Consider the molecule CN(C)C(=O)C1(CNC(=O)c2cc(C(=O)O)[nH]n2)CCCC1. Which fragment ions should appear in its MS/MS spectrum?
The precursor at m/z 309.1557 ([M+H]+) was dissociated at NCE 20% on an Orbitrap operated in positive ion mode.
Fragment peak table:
intense (over 30%): 236.1033 [C11H14N3O3+] / 264.0983 [C12H14N3O4+]
moderate (5 to 30%): 46.0652 [C2H8N+] / 81.0699 [C6H9+] / 156.0405 [C5H6N3O3+]
faint (up to 5%): 168.0406 [C6H6N3O3+]
